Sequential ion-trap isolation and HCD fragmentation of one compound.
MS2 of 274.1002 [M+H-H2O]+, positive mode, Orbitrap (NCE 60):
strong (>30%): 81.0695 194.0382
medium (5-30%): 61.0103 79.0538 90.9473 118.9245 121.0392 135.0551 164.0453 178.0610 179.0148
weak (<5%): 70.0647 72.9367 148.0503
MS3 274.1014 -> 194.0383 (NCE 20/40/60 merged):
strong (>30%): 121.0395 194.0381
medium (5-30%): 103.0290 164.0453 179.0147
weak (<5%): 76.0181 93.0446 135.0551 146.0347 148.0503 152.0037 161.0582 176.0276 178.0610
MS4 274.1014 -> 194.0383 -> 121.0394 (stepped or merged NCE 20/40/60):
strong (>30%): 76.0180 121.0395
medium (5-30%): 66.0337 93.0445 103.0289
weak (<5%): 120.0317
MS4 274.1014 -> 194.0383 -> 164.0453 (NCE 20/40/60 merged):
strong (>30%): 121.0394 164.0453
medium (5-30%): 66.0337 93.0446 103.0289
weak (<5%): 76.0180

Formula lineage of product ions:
C14H16N3OS+ -(C6H8)-> C8H8N3OS+
Formula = C14H17N3O2S
Smiles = CSc1ncc2ccc(=O)n(C3CCCC3(C)O)c2n1
